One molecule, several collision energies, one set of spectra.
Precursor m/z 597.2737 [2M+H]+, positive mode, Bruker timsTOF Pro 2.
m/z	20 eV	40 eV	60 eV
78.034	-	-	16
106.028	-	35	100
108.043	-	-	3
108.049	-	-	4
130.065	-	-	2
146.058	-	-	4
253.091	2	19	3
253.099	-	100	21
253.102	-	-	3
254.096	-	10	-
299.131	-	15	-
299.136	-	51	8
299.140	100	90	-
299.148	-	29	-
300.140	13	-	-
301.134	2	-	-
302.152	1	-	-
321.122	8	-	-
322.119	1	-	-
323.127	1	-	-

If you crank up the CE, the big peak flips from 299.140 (C17H19N2O3+) to 106.028 (C6H4NO+).
Q: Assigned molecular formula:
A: C17H18N2O3
Q: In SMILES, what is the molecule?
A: O=C(OCC)c1ccccc1N(CC)C(=O)c1cccnc1
